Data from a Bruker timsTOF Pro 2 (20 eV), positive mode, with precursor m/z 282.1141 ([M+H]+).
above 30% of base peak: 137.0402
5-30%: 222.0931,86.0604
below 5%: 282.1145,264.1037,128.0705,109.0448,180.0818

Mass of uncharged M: 281.1063
Precursor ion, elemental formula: C14H17FNO4+
Fragment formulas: 222.0931 C12H13FNO2+; 137.0402 C8H6FO+; 86.0604 C4H8NO+
Fragment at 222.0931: C12H13FNO2+
What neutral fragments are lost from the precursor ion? C2H4O2 (acetic acid) to 222.0931
Write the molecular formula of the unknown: C14H16FNO4
What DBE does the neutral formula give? 7
Functional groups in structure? carboxylic acid; amide; benzene ring; morpholine; aryl fluoride
Report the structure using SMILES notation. Cc1cc(C(=O)N2CCOCC2CC(=O)O)ccc1F
